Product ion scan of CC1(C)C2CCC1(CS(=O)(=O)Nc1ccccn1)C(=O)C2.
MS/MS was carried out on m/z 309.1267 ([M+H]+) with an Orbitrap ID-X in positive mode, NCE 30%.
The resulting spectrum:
30-100%	291.1166,227.1546,215.0739,151.1119,123.1169,109.1012,107.0856,95.0604,93.0699
5-30%	309.1270,141.0119,133.1013,113.0249,112.0216,81.0699
0-5%	159.0918,95.0492,67.0542,43.0179
